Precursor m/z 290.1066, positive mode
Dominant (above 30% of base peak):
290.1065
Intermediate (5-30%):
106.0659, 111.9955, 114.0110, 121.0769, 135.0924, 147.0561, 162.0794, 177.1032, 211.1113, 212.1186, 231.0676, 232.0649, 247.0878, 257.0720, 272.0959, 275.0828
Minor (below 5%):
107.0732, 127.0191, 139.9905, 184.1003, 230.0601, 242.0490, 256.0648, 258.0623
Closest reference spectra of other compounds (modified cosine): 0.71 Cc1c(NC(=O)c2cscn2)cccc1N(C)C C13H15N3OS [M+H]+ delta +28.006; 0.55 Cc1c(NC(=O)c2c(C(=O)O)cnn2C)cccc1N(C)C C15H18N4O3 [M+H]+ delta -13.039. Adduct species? [M+H]+. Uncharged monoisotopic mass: 289.0982. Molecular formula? C15H16ClN3O. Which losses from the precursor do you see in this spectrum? CH3 (a methyl radical) to 275.0828. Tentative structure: Cc1c(NC(=O)c2ccc(Cl)cn2)cccc1N(C)C. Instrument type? Bruker timsTOF Pro 2. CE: stepped 20/40/60 eV. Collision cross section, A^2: 172.1.
